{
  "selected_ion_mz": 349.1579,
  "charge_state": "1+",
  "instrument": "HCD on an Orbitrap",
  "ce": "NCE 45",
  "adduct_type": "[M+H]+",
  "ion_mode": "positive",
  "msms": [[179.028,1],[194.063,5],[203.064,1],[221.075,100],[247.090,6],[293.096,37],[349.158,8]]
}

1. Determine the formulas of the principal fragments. 293.096 C14H17N2O3S+; 247.090 C13H15N2OS+; 221.075 C11H13N2OS+
2. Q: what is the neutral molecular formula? C18H24N2O3S
3. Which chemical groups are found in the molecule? ester, thiophene, pyrimidine
4. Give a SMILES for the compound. CCCCOC(=O)C(C)n1cnc2sc3c(c2c1=O)CCC(C)C3
